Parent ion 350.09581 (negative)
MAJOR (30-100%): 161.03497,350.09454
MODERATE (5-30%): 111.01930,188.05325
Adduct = [M-H]-
Formula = C19H17N3O2S
Fragments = 188.05325 C11H10NS-, 161.03497 C8H5N2O2-
Smiles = NC(=O)c1cccc(NC(=O)c2c(-n3cccc3)sc3c2CCC3)c1
Instrument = Orbitrap ID-X
Collision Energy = 20% (normalized)
